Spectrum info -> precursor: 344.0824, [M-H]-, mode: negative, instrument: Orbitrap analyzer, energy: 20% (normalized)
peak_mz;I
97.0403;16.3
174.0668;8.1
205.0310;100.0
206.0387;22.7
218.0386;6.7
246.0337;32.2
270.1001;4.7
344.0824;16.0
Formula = C15H15N5O3S
Groups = amide, phenol, thioether, benzene ring
Smiles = O=C(CSc1nnc(-c2ccc(O)cc2)n1C)Nc1cc(C)on1
